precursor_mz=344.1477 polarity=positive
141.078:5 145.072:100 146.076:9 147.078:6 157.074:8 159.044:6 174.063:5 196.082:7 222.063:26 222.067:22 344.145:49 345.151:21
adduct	[M+Na]+
candidate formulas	C18H19N5O (-1.5 ppm), C18H24FNOS (+6.9 ppm), C14H27NO5S (-7.8 ppm); 24 CHNOPSFCl formulas within 10 ppm
formula	C18H19N5O
smiles	Cc1cccnc1CNC(=O)NCc1ccccc1-n1cccn1
instrument	Bruker timsTOF Pro 2
collision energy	stepped 20/40/60 eV
ccs	176.6
